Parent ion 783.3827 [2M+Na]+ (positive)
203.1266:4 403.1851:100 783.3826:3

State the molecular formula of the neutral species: C20H24N6O2
Which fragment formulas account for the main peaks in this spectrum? 203.1266 C9H16N4Na+
RDB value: 12
Top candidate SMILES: CCn1cnnc1C1CCCN(C(=O)c2cc(-c3ccc(OC)cc3)n[nH]2)C1
MS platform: Bruker timsTOF Pro 2
Which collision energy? 20/40/60 eV combined
Collision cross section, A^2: 279.9
